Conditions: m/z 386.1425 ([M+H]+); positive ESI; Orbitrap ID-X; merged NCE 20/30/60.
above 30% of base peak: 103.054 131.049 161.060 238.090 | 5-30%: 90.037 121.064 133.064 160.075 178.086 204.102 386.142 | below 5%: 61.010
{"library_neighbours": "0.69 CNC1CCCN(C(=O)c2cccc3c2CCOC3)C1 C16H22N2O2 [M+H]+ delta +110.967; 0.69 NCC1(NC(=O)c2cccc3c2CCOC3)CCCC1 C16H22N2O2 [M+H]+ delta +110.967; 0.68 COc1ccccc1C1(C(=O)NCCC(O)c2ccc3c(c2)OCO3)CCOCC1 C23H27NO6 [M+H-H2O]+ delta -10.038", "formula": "C21H23NO4S", "smiles": "COc1ccccc1CC(=O)N1CCSC(c2ccc3c(c2)OCO3)CC1"}
